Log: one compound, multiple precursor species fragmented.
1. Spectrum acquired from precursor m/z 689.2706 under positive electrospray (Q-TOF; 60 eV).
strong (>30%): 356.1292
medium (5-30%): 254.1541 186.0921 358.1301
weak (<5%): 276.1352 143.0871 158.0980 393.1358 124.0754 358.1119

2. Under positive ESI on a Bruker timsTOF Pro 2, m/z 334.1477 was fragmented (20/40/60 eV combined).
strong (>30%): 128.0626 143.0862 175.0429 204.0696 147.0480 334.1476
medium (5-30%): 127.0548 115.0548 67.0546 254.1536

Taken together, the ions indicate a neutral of 333.1407 from 689.2706 as [2M+Na]+; 333.1404 from 334.1477 as [M+H]+.
1. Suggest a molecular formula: C18H23NO3S
2. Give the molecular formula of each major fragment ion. from the [2M+Na]+ precursor, 356.1292 C18H23NNaO3S+, 276.1352 C17H19NNaO+, 254.1541 C17H20NO+
3. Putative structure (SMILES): CS(=O)(=O)CC1(CC(=O)N2CC=C(c3ccccc3)CC2)CC1
